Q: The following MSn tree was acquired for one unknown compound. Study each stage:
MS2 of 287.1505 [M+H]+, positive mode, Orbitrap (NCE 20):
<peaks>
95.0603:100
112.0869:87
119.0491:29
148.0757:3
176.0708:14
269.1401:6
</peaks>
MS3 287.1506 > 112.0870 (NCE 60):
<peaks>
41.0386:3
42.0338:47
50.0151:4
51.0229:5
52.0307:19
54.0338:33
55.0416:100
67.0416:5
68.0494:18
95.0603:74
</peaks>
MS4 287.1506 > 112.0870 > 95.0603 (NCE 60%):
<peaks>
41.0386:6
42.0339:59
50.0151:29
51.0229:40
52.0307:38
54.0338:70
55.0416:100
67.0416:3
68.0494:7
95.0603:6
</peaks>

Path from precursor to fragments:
C15H19N4O2+ -(C10H9NO2)-> C5H10N3+ -(H3N)-> C5H7N2+
1. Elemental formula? C15H18N4O2
2. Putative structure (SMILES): Cc1ccc(C(=O)NCC(=O)NCc2ccn(C)n2)cc1
